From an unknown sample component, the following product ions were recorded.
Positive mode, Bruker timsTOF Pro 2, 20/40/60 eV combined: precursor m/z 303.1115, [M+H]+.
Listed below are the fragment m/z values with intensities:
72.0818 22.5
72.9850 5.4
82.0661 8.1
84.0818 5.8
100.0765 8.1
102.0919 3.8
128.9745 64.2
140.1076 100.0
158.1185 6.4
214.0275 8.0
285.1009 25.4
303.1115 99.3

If [M+H]+ is correct, the neutral compound is 303.1115 - 1.0073 = 302.1042 Da.
Elemental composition C13H19ClN2O4 (+2.9 ppm, RDBE 5), picked from 50 formulas within 10 ppm.
Top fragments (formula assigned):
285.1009 C13H18ClN2O3+, loss of water (H2O)
140.1076 C8H14NO+, loss of C5H6ClNO3
128.9745 C5H2ClO2+, loss of C8H18N2O2
82.0661 C5H8N+, loss of C8H12ClNO4
72.0818 C4H10N+, loss of C9H10ClNO4
Which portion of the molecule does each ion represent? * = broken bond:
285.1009 *CC1(CNC(=O)c2coc(Cl)c2)COCC(C)N1C
140.1076 *CC1(C*)COCC(C)N1C
128.9745 *C(=O)c1coc(Cl)c1
72.0818 *CC(C)N(*)C
Hit: 5-chloro-N-{[(3S,5R)-3-(hydroxymethyl)-4,5-dimethylmorpholin-3-yl]methyl}furan-3-carboxamide, C13H19ClN2O4, CC1COCC(CO)(CNC(=O)c2coc(Cl)c2)N1C
